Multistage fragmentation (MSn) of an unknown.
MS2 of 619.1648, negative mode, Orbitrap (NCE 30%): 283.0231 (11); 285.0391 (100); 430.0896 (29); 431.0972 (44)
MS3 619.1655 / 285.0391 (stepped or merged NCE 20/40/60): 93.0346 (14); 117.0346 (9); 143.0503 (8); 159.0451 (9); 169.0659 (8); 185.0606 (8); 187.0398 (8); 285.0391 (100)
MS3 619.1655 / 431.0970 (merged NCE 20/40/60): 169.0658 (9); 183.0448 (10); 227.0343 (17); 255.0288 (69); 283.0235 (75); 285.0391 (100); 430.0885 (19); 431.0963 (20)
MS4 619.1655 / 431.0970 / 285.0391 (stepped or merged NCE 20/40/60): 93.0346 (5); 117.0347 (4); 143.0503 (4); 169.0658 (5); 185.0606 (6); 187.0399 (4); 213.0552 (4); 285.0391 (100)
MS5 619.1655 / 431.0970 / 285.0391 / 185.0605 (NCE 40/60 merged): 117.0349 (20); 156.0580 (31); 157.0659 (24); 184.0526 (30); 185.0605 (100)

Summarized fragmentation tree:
C29H31O15-, minus C14H22O9 gives C15H9O6-
C29H31O15-, minus C8H12O5 gives C21H19O10-, minus C6H10O4 gives C15H9O6-
In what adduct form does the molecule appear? [M-H]-. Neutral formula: C29H32O15. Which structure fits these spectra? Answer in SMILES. CC(=O)OC1C(C)OC(Oc2c(-c3ccc(O)cc3)oc3cc(OC4OC(C)C(O)C(O)C4O)cc(O)c3c2=O)C(O)C1O.
